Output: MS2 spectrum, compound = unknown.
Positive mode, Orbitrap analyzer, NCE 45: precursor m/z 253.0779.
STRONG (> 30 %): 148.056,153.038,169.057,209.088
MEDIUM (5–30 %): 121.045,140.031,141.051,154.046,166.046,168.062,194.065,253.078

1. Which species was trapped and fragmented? [M+H]+
2. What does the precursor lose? CO2 (carbon dioxide) to 209.088
3. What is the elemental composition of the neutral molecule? C12H10F2N2O2
4. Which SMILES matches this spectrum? Cc1nn(-c2ccc(F)cc2F)c(C)c1C(=O)O
